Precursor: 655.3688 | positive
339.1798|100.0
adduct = [2M+Na]+
formula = C17H24N4O2
instrument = Bruker timsTOF Pro 2
collision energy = 40 eV
ccs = 249.2
